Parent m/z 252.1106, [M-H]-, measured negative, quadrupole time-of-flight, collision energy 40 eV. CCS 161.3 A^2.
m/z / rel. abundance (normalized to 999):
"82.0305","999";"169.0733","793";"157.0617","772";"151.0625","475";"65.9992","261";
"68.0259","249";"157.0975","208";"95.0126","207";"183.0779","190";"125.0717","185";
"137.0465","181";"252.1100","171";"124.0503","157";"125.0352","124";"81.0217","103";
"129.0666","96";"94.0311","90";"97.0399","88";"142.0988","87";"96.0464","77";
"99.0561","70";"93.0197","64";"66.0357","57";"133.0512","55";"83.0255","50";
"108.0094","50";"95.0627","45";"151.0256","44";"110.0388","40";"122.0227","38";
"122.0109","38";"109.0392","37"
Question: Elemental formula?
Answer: C10H15N5O3
Question: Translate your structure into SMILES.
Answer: C1C(=O)N(CCOC)CCN1C(=O)c1c[nH]nn1
